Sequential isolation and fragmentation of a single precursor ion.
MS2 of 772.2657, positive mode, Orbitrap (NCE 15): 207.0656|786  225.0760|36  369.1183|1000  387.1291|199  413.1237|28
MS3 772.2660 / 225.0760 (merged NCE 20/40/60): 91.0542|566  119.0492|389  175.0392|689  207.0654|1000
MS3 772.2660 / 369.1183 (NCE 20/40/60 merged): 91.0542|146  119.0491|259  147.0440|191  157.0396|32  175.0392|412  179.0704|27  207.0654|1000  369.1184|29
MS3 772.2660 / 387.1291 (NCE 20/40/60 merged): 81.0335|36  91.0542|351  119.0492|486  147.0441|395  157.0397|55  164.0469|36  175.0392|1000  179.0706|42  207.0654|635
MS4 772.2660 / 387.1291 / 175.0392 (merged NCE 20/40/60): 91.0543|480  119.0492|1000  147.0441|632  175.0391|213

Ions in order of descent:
C34H46NO19+, minus C23H33NO14 gives C11H13O5+
C34H46NO19+, minus C17H25NO10 gives C17H21O9+
C34H46NO19+, minus C17H23NO9 gives C17H23O10+, minus C7H16O7 gives C10H7O3+
Question: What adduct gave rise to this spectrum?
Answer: [M+NH4]+
Question: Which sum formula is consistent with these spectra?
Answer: C34H42O19
Question: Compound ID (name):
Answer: 3',6-Disinapoylsucrose
Question: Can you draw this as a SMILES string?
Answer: COc1cc(C=CC(=O)OCC2OC(OC3(CO)OC(CO)C(O)C3OC(=O)C=Cc3cc(OC)c(O)c(OC)c3)C(O)C(O)C2O)cc(OC)c1O
